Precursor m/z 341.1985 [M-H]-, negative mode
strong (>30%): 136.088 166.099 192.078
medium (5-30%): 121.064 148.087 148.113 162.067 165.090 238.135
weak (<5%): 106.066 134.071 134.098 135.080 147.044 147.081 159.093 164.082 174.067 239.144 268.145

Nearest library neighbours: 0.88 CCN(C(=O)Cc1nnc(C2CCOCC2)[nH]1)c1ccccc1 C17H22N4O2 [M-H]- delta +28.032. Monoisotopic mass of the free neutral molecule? 342.2056. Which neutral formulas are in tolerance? C19H26N4O2 (+0.6 ppm), C13H28F2N4O4 (-6.1 ppm), C11H27FN6O5 (+9.0 ppm); 32 CHNOPSFCl formulas within 10 ppm. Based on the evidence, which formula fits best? C19H26N4O2. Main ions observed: 192.078 C9H10N3O2-; 166.099 C8H12N3O-; 162.067 C8H8N3O-; 148.087 C8H10N3-; 136.088 C7H10N3-. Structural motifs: amide; benzene ring. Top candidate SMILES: CC(C)c1cccc(N(C)C(=O)Cc2nnc(C3CCOCC3)[nH]2)c1. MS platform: Bruker timsTOF Pro 2. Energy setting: 60 eV. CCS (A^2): 188.0.
